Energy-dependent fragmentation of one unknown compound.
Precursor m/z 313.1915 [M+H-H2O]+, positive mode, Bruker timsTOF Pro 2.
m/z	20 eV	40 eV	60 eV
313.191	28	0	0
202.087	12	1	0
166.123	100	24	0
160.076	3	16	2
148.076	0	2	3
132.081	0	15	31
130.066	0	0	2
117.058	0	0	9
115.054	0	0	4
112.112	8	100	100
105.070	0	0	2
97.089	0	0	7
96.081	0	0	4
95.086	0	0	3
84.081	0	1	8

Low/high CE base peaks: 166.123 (C10H16NO+) / 112.112 (C7H14N+).
Fragment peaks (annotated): 202.087 C12H12NO2+, 166.123 C10H16NO+, 160.076 C10H10NO+, 132.081 C9H10N+, 112.112 C7H14N+. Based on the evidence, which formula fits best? C19H26N2O3. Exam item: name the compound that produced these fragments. 1-{3-[2-(2-hydroxypropan-2-yl)pyrrolidin-1-yl]-3-oxopropyl}-1,2,3,4-tetrahydroquinolin-2-one. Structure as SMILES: CC(C)(O)C1CCCN1C(=O)CCN1C(=O)CCc2ccccc21.
